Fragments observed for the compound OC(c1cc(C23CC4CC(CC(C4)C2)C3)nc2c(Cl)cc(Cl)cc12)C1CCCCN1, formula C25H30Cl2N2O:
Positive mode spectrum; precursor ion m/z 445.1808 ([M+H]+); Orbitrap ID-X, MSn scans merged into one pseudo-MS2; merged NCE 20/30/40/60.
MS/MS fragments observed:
strong, over 30%: [106.0650, 427.1707 [C25H29Cl2N2+], 84.0805 [C5H10N+], 445.1814 [C25H31Cl2N2O+], 135.1167 [C10H15+]]
medium, 5 to 30%: [95.0601, 93.0697 [C7H9+], 133.0759, 107.0854 [C8H11+], 82.0650 [C5H8N+], 79.0541 [C6H7+]]
